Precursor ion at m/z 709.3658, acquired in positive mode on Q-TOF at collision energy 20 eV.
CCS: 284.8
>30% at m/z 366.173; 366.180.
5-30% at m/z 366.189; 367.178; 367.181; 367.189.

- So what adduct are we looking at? [2M+Na]+
- Suggest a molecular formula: C19H25N3O3
